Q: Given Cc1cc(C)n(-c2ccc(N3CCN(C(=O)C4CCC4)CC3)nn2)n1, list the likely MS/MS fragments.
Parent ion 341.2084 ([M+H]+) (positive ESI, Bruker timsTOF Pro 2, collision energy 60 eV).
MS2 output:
216.126 : 100
134.072 : 41
97.077 : 27
175.099 : 23
259.167 : 23
107.061 : 19
242.141 : 16
160.089 : 11
148.088 : 11
161.083 : 11
202.110 : 11
172.088 : 10
218.140 : 10
120.056 : 9
133.064 : 8
